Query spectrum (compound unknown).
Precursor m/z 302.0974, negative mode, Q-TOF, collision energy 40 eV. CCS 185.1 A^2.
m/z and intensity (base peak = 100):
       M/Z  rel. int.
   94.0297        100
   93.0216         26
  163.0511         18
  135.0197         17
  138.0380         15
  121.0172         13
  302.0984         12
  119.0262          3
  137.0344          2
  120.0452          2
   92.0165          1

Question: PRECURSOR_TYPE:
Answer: [M-H]-
Question: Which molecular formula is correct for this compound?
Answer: C15H17N3O2S
Question: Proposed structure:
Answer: CC(NC(=O)c1ccc(O)nc1)c1nc2c(s1)CCCC2
